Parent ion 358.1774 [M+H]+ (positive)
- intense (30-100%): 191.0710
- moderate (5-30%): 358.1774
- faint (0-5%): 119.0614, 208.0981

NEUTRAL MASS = 357.1689
FORMULA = C19H23N3O4
GROUPS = amide, methoxy, benzene ring, pyrrolidine, imidazole
SMILES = COc1cc(OC2CC2)ccc1C(=O)N1CC(OC)CC1c1ncc[nH]1
NAME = 2-[(4R)-1-(4-cyclopropoxy-2-methoxybenzoyl)-4-methoxypyrrolidin-2-yl]-1H-imidazole
INSTRUMENT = Bruker timsTOF Pro 2
COLLISION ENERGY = 20 eV
CCS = 188.5
